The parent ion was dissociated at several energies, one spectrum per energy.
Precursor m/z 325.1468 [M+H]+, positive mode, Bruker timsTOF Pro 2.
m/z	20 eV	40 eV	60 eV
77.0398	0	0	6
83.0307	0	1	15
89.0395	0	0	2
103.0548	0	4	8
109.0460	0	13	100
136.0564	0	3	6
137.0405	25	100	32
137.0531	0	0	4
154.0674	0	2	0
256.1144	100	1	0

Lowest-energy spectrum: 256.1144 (C16H15FNO+) on top. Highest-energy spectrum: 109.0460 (C7H6F+) on top.
formula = C18H17FN4O
smiles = Cc1ccc(C(=O)NC(Cn2cncn2)c2ccccc2)cc1F
